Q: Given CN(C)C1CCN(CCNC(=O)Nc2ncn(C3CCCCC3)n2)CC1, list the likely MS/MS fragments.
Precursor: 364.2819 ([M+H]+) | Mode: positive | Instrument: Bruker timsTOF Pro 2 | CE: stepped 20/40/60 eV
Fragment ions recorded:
111.031 294 C3H3N4O+
127.124 129 C7H15N2+
154.073 300 C5H8N5O+
172.182 164 C9H22N3+
193.109 124 C9H13N4O+
236.152 429 C11H18N5O+
319.225 74 C16H27N6O+
364.283 999 C18H34N7O+
Ion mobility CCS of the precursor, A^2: 198.1
